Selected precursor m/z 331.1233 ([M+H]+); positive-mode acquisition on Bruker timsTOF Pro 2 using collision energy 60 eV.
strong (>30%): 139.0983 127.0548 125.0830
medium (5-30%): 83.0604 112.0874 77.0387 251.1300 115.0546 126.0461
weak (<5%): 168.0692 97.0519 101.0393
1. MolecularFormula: C16H18N4O2S
2. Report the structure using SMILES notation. CC(C)c1nc(NS(=O)(=O)c2cccc3ccccc23)n(C)n1
